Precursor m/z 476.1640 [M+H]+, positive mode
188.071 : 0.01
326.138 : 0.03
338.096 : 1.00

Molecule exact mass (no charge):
475.1566
Which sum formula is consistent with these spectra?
C26H25N3O4S
Ion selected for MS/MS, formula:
C26H26N3O4S+
RDBE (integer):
16
SMILES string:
COc1ccc(C2C(C(=O)Nc3nc4ccccc4s3)=C(C)NC3=C2C(=O)CCC3)c(OC)c1
What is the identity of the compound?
N-(1,3-BENZOTHIAZOL-2-YL)-4-(2,4-DIMETHOXYPHENYL)-2-METHYL-5-OXO-1,4,5,6,7,8-HEXAHYDROQUINOLINE-3-CARBOXAMIDE
MS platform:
Orbitrap ID-X
Collision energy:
20% (normalized)
